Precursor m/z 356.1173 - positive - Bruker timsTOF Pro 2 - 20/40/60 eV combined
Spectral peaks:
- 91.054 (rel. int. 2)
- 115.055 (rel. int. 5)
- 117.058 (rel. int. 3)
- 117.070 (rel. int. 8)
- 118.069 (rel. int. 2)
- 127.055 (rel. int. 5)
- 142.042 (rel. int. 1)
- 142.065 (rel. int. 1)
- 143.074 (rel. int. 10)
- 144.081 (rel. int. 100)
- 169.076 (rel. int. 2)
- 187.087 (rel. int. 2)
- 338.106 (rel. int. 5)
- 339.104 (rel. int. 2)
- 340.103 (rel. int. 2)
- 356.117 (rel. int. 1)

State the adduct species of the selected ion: [M+H]+. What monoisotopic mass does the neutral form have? 355.1088. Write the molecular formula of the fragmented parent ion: C19H19ClN3O2+. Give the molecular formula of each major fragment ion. 144.081 C10H10N+, 143.074 C10H9N+, 127.055 C10H7+. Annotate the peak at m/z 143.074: C10H9N+. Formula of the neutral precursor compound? C19H18ClN3O2. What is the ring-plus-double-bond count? 12. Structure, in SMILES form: N(C(=O)C(=O)NCCc1c[nH]c2ccccc12)c1ccc(C)c(Cl)c1.
